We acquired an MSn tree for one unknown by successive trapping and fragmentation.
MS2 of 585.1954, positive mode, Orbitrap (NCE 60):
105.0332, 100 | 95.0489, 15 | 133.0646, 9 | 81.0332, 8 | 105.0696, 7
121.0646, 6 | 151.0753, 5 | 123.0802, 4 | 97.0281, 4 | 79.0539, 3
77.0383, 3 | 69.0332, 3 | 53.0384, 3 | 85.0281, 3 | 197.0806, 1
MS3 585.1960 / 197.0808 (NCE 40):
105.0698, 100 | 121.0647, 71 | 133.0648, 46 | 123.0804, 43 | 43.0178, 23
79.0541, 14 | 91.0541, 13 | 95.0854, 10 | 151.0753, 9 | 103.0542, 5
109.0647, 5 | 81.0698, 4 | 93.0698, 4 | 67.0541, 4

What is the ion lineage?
C30H33O12+, minus C20H20O8 gives C10H13O4+
- By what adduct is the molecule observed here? [M+H]+
- Which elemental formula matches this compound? C30H32O12
- NP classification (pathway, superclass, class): Terpenoids / Monoterpenoids
- What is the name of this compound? Benzoylalbiflorin
- Elucidated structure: C12(COC(=O)c3ccccc3)C(=O)OC3(C)CC(O)C1CC32OC1OC(COC(=O)c2ccccc2)C(O)C(O)C1O
